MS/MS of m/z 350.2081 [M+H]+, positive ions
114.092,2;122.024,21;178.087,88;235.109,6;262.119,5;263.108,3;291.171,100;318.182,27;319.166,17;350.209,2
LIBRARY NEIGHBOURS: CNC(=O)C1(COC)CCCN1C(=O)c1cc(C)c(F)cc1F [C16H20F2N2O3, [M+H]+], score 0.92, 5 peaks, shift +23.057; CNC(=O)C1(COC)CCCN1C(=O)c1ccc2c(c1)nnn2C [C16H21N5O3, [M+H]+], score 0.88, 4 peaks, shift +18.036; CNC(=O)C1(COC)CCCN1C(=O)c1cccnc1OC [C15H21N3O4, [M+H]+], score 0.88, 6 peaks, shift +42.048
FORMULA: C18H27N3O4
NEUTRAL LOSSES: CH5N (methylamine) to 319.166; CH4O (methanol) to 318.182
RDBE: 7
SMILES: CNC(=O)C1(COC)CCCN1C(=O)c1cccnc1OCC(C)C
INSTRUMENT: Bruker timsTOF Pro 2
COLLISION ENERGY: 20 eV
CCS: 180.4
